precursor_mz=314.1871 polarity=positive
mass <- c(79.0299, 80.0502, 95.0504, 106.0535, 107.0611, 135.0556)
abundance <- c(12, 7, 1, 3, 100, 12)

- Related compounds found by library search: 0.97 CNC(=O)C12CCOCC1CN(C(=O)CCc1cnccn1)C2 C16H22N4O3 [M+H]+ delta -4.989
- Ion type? [M+H]+
- Possible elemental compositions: C9H25FN7O2P (+2.2 ppm), C18H23N3O2 (+2.5 ppm), C8H21F2N9O2 (+3.8 ppm), C13H24ClN7 (+5.3 ppm), C13H21F2N7 (-9.0 ppm); 25 CHNOPSFCl formulas within 10 ppm
- Based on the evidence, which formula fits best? C18H23N3O2
- Fragment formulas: 135.0556 C7H7N2O+, 107.0611 C6H7N2+, 106.0535 C6H6N2+, 80.0502 C5H6N+, 79.0299 C4H3N2+
- Functional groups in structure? amide; piperidine; furan
- SMILES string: Cc1ccc(C2CC(C)CCN2C(=O)CCc2cnccn2)o1
- MS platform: Bruker timsTOF Pro 2
- Energy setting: 60 eV
- CCS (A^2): 177.5
